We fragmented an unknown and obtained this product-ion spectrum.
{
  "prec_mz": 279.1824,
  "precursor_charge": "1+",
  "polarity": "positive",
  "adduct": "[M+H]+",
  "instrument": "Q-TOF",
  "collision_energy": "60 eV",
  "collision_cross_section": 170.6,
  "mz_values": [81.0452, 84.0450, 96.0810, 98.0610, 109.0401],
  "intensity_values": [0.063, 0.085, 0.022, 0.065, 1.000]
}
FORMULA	C14H22N4O2
SMILES	C1CC(=O)NC(C(C)(C)C)C1NC(=O)c1n[nH]cc1C
